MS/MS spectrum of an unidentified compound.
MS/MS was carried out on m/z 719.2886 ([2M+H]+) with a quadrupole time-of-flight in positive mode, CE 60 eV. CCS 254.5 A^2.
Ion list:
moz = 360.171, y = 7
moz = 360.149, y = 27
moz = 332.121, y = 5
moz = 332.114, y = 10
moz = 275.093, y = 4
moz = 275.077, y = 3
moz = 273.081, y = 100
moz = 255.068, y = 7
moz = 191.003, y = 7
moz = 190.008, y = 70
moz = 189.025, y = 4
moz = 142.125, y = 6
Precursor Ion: C34H43N10O4S2+
Fragments: 360.149 C17H22N5O2S+, 273.081 C13H13N4OS+, 190.008 C8H4N3OS+, 142.125 C8H16NO+
Formula: C17H21N5O2S
Rdbe: 10
Smiles: CC1C(N2CCOCC2)CCN1C(=O)c1csc(-c2cnccn2)n1
